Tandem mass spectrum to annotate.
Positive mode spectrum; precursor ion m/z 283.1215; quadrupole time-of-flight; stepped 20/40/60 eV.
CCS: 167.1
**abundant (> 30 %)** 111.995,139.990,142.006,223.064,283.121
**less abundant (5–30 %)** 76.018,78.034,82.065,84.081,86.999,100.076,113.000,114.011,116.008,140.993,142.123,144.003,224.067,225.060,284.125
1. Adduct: [M+H]+
2. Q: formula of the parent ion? C14H20ClN2O2+
3. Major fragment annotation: 223.064 C11H12ClN2O+, 142.123 C8H16NO+, 142.006 C6H5ClNO+, 139.990 C6H3ClNO+, 114.011 C5H5ClN+, 111.995 C5H3ClN+, 82.065 C5H8N+, 78.034 C5H4N+
4. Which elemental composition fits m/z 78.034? C5H4N+
5. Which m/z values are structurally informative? 84.081 = tetrahydropyridinium (piperidine type)
6. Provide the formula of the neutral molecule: C14H19ClN2O2
7. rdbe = 6
8. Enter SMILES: CCCOC1CCCN(C(=O)c2cncc(Cl)c2)C1
